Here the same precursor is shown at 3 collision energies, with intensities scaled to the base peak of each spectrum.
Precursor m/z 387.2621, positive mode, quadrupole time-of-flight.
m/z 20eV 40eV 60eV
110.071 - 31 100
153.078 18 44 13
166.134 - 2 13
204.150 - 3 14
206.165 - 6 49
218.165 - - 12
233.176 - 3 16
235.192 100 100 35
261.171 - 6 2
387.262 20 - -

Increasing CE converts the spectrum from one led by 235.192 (C13H23N4+) to one led by 110.071 (C5H8N3+).
1. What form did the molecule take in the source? [M+H]+
2. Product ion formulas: 235.192 C13H23N4+, 233.176 C13H21N4+, 218.165 C13H20N3+, 206.165 C12H20N3+, 204.150 C12H18N3+, 166.134 C9H16N3+, 153.078 C6H9N4O+, 110.071 C5H8N3+
3. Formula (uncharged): C19H30N8O
4. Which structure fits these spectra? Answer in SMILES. CC(NC(=O)N1CCCC(c2n[nH]c(C3CCCCC3)n2)C1)c1nncn1C
